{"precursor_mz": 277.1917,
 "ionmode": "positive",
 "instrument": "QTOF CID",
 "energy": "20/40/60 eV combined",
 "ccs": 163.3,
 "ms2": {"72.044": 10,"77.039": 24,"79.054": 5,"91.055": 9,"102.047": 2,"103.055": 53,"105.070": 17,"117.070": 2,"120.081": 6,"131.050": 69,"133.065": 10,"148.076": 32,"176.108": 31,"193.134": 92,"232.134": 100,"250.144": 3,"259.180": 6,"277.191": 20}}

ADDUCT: [M+H]+
FORMULA: C16H24N2O2
SMILES: CCC(C)C(=O)NCCc1cccc(C(=O)N(C)C)c1
NAME: N,N-dimethyl-3-[2-(2-methylbutanamido)ethyl]benzamide
